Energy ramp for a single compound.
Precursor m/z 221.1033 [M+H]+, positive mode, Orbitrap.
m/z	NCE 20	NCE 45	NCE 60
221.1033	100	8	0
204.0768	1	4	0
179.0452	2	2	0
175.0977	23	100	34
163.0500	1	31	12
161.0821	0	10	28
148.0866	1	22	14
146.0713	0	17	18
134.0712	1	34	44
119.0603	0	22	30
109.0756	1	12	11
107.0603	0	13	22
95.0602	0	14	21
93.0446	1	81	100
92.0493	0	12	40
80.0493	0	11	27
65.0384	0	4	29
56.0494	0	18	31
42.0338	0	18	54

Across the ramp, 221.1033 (C10H13N4O2+) is the base peak at the low end and 93.0446 (C5H5N2+) at the high end.
Fragments	175.0977 C9H11N4+; 161.0821 C8H9N4+; 146.0713 C8H8N3+; 95.0602 C5H7N2+; 93.0446 C5H5N2+; 80.0493 C5H6N+
Formula	C10H12N4O2
Smiles	Cc1nn(C)cc1-c1ccn(CC(=O)O)n1
